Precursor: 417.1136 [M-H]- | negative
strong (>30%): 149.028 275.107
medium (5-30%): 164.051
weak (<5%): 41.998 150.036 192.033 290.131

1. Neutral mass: 418.1208
2. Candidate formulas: C11H22ClF2N8O3P (-0.1 ppm), C20H20ClFN4O3 (+0.2 ppm), C17H20F6O5 (-1.5 ppm), C20H22F4O3S (-4.1 ppm), C21H15FN6O3 (+4.6 ppm); 110 CHNOPSFCl formulas within 5 ppm
3. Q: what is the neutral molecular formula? C20H20ClFN4O3
4. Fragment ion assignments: 290.131 C15H17FN3O2-; 164.051 C9H7FNO-
5. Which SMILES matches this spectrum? COc1ccc(F)c2[nH]c(C(=O)NC3CCN(C(=O)c4cc(Cl)c[nH]4)CC3)cc12
6. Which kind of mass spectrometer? Orbitrap ID-X
7. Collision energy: NCE 60%
